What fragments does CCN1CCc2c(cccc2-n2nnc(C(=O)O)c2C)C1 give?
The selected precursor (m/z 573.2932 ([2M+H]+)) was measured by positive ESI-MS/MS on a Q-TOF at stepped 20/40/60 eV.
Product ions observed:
strong (>30%): 158.0972 [C11H12N+] 243.1609 [C14H19N4+] 287.1502 [C15H19N4O2+]
medium (5-30%): 143.0743 [C10H9N+]
weak (<5%): 144.0798 [C10H10N+] 172.1131
